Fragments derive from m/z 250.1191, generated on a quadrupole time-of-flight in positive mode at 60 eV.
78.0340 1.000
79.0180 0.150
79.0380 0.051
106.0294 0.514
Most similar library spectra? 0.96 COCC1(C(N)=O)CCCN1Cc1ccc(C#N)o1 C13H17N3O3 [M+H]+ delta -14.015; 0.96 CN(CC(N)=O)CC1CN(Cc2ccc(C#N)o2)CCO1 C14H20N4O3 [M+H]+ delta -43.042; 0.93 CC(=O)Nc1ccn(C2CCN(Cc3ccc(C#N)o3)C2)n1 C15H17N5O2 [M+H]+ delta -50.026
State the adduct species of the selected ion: [M+H]+
Candidate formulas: C12H15N3O3 (+1.9 ppm), C9H16FN3O4 (-2.7 ppm), C10H17F2N3S (+2.8 ppm), C11H20ClNO3 (-5.4 ppm), C12H15F4N (-9.0 ppm); 10 CHNOPSFCl formulas within 10 ppm
What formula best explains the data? C12H15N3O3
2D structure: c1cc(C#N)oc1CN1CCOC(C(=O)NC)C1
